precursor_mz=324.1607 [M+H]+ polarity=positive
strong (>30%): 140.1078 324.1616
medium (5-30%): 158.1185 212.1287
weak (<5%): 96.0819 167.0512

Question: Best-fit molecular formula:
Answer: C17H22FNO4
Question: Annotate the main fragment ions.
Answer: 158.1185 C8H16NO2+, 140.1078 C8H14NO+, 96.0819 C6H10N+
Question: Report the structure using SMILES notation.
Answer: O=C(O)CCC1CCCN(C(=O)CCOc2ccc(F)cc2)C1
Question: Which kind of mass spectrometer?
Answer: Bruker timsTOF Pro 2
Question: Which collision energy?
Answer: 20 eV
Question: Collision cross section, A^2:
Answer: 176.3
